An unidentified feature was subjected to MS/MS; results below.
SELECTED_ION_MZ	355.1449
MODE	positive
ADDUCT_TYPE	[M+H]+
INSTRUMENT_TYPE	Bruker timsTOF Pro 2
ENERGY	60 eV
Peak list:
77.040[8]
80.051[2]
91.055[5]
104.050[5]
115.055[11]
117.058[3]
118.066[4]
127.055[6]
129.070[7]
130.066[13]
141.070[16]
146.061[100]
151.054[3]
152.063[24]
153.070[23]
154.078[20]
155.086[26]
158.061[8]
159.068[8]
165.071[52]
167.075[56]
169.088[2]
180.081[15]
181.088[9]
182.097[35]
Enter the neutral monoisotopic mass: 354.1368. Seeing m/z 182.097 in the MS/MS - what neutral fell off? C10H7NO2. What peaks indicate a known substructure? 77.040 = phenyl. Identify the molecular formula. C23H18N2O2. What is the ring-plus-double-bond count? 16. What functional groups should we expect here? amide, benzene ring, pyridine. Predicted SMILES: O=C(Cn1ccc(=O)c2ccccc21)Nc1ccc(-c2ccccc2)cc1.
